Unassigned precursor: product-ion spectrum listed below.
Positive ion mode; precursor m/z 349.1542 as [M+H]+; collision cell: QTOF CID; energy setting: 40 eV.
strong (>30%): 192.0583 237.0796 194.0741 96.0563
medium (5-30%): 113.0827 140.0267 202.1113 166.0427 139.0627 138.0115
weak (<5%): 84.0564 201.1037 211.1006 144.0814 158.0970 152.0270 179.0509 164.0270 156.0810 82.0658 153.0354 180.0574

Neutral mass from [M+H]+: 349.1542 - 1.0073 = 348.1469 Da.
Taking C16H21ClN6O from the 66 candidates at 10 ppm (+1.1 ppm error, RDBE 9).
Assign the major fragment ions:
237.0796 C12H14ClN2O+, loss of C4H8N4
194.0741 C11H13ClN+, loss of C5H9N5O
192.0583 C11H11ClN+, loss of C5H11N5O
166.0427 C9H9ClN+, loss of C7H13N5O
140.0267 C7H7ClN+, loss of C9H15N5O
138.0115 C7H5ClN+, loss of C9H17N5O
113.0827 C4H9N4+, loss of C12H13ClN2O
96.0563 C4H6N3+, loss of C12H16ClN3O
84.0564 C3H6N3+, loss of C13H16ClN3O
Annotated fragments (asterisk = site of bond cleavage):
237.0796 *C(=O)NCC1CCN(c2ccccc2Cl)C1
194.0741 *CC1CCN(c2ccccc2Cl)C1
192.0583 *CC1CCN(c2ccccc2Cl)C1
166.0427 *CCN(C*)c1ccccc1Cl
Final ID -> Cc1n[nH]c(CNC(=O)NCC2CCN(c3ccccc3Cl)C2)n1 | C16H21ClN6O
